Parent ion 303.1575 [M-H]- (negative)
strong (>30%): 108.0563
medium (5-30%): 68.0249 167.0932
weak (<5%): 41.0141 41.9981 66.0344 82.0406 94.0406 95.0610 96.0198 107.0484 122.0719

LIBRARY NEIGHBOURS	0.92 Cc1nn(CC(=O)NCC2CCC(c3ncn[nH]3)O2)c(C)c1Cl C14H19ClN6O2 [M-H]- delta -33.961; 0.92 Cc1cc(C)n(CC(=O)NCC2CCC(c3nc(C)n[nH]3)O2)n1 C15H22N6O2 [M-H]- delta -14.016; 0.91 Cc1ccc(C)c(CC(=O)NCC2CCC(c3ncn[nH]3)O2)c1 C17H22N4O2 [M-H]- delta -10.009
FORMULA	C14H20N6O2
FRAGMENTS	167.0932 C7H11N4O-; 108.0563 C5H6N3-; 96.0198 C3H2N3O-; 68.0249 C2H2N3-; 41.9981 CNO-
GROUPS	amide, pyrazole
SMILES	Cc1cc(C)n(CC(=O)NCC2CCC(c3ncn[nH]3)O2)n1
INSTRUMENT	Orbitrap ID-X
COLLISION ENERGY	NCE 60
